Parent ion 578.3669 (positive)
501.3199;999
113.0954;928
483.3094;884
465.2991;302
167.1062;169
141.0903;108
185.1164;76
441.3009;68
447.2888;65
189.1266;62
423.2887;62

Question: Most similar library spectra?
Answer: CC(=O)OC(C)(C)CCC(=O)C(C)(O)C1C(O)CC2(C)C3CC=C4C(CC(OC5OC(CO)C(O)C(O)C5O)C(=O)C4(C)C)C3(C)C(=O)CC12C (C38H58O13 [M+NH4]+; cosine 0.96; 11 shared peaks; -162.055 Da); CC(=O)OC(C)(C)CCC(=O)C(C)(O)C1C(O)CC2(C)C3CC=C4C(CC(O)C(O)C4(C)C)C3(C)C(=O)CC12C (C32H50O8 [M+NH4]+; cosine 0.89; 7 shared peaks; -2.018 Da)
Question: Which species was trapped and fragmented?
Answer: [M+NH4]+
Question: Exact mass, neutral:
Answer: 560.3349
Question: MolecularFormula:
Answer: C32H48O8
Question: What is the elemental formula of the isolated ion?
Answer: C32H52NO8+
Question: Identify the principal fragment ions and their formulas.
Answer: 501.3199 C30H45O6+, 483.3094 C30H43O5+, 113.0954 C7H13O+
Question: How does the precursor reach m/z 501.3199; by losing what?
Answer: C2H7NO2
Question: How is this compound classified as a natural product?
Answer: Terpenoids / Triterpenoids
Question: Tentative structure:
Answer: CC(=O)OC(C)(C)CCC(=O)C(C)(O)C1C(O)CC2(C)C3CC=C4C(CC(O)C(=O)C4(C)C)C3(C)C(=O)CC12C
Question: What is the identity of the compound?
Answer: Dihydrocucurbitacin b
Question: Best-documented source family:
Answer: Cucurbitaceae
Question: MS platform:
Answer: Orbitrap ID-X
Question: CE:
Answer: NCE 20
